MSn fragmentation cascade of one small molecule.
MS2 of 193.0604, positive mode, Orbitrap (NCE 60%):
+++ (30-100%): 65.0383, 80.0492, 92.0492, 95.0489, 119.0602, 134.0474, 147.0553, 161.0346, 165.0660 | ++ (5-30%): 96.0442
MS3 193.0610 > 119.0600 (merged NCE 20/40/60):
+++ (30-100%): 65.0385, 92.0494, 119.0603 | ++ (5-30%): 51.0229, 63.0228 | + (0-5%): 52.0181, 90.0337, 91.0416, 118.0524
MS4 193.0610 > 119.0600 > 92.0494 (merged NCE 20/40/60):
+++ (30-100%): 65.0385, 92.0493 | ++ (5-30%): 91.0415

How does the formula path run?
C9H9N2O3+ -(C2H2O3)-> C7H7N2+ -(CHN)-> C6H6N+
{"adduct": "[M+H]+", "formula": "C9H8N2O3", "smiles": "Cn1ncc2c(O)cc(C(=O)O)cc21"}
